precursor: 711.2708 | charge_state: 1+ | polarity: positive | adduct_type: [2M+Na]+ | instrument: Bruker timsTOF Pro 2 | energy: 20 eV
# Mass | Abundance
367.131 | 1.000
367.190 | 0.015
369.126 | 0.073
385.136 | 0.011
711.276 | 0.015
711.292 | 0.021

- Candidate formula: C18H21ClN4O
